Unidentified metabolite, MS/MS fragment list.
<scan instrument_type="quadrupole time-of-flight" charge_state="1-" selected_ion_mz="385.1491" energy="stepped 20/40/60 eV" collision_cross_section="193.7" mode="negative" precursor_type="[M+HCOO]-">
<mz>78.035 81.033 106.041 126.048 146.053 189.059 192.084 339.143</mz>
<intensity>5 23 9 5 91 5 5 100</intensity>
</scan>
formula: C16H19F3N4O
smiles: Cc1cc(F)ccc1CC(C)NC(=O)Nc1ccn(CC(F)F)n1
